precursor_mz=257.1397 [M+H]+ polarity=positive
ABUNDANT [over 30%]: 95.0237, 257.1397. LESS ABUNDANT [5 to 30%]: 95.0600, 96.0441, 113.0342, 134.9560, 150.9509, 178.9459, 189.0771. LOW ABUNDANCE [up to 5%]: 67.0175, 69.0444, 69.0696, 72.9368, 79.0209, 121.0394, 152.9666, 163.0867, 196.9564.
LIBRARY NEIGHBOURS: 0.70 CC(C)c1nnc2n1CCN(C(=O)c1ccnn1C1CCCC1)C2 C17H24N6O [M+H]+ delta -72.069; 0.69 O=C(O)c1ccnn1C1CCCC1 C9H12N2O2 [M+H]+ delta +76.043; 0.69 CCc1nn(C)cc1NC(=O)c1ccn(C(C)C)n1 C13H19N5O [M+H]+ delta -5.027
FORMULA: C14H16N4O
PRECURSOR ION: C14H17N4O+
FRAGMENTS: 189.0771 C9H9N4O+, 163.0867 C9H11N2O+, 121.0394 C6H5N2O+, 95.0600 C5H7N2+, 95.0237 C4H3N2O+
GROUPS: amide, pyridine, pyrazole
SMILES: O=C(Nc1ccncc1)c1ccnn1C1CCCC1
INSTRUMENT: Orbitrap ID-X
COLLISION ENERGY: stepped or merged NCE 15/20/30/60
